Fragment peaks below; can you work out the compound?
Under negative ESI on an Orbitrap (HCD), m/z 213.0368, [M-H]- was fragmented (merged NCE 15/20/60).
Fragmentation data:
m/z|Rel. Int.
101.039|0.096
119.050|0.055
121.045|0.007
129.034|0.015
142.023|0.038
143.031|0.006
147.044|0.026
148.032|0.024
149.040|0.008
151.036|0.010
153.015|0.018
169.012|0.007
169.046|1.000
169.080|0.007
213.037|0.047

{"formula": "C10H8F2O3", "smiles": "O=C(O)C1COc2c(F)cc(F)cc2C1"}
